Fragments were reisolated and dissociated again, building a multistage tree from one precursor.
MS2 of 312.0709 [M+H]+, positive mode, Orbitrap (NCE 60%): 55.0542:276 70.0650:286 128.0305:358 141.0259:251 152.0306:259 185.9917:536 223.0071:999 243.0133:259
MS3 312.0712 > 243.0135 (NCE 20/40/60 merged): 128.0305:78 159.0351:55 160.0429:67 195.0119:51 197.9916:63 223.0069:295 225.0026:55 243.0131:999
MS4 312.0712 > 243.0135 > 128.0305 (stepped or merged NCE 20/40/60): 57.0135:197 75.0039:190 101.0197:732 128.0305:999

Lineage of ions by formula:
C14H13ClF2N3O+ -(C4H7N)-> C10H6ClF2N2O+
Which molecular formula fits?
C14H12ClF2N3O
Structure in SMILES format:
O=c1c(Cl)c(N2CCCC2)cnn1-c1ccc(F)cc1F
